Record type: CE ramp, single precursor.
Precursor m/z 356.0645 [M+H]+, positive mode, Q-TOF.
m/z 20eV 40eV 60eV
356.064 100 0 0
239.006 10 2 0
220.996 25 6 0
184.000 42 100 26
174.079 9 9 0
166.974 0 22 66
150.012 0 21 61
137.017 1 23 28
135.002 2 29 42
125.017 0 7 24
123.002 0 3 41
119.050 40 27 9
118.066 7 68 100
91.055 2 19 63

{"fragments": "220.996 C8H5N4S2+; 184.000 C6H6N3S2+; 166.974 C6H3N2S2+; 150.012 C6H4N3S+; 137.017 C6H5N2S+; 135.002 C6H3N2S+; 91.055 C7H7+", "formula": "C16H13N5OS2", "smiles": "c1(-c2cccc(C)c2)nc(CSc2nc(N)c3ccsc3n2)no1"}
